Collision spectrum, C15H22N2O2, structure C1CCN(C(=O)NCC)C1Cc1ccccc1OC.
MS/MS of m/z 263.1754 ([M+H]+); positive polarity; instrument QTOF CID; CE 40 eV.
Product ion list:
HIGH, above 30% of base peak: 121.065 [C8H9O+] 91.055 [C7H7+]
MID, 5-30%: 93.070 [C7H9+] 147.080 [C10H11O+] 175.112 [C12H15O+] 160.088 [C11H12O+] 192.139 [C12H18NO+]
LOW, below 5%: 146.073 [C10H10O+] 117.070 [C9H9+] 128.062 [C10H8+] 145.065 [C10H9O+] 107.050 [C7H7O+] 70.066 [C4H8N+] 143.086 [C11H11+] 105.070 [C8H9+]
Collision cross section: 160.8
